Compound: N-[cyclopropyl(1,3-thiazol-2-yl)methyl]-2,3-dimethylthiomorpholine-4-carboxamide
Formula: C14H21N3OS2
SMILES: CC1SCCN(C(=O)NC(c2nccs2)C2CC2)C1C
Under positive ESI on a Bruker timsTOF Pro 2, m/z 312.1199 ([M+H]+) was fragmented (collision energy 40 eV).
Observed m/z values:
138.038 100 C7H8NS+
136.022 35 C7H6NS+
132.085 5 C6H14NS+
123.014 22 C6H5NS+
115.058 8 C6H11S+
105.058 2 C7H7N+
104.017 2 C3H6NOS+
98.006 3 C4H4NS+
87.027 10 C4H7S+
76.022 3 C2H6NS+
Collision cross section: 173.2
